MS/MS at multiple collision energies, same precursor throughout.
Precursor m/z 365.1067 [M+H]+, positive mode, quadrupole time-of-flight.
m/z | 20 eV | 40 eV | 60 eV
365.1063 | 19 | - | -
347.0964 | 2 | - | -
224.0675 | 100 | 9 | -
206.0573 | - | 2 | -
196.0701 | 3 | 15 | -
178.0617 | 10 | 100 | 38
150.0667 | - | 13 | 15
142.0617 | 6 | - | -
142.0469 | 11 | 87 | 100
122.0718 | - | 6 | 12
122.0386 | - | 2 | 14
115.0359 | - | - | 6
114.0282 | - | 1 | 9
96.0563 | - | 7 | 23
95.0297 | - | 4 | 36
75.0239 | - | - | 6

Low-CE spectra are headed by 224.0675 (C9H10N3O4+); high-CE spectra are headed by 142.0469 (C7H6F2N+).
Q: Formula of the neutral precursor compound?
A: C16H14F2N4O4
Q: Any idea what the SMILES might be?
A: O=C(O)Cn1ccc(NC(=O)C2CC(=O)N(c3ccc(F)cc3F)C2)n1
